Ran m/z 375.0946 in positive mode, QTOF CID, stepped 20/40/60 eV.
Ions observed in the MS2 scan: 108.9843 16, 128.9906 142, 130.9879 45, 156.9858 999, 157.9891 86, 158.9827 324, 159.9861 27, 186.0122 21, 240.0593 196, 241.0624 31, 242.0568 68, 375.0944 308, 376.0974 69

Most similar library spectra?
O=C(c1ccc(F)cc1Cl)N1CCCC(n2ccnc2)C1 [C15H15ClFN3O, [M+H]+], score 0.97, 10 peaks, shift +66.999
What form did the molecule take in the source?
[M+H]+
Neutral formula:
C16H20ClFN2O3S
Assigned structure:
O=C(c1ccc(F)cc1Cl)N1CCC(N2CCS(=O)(=O)CC2)CC1
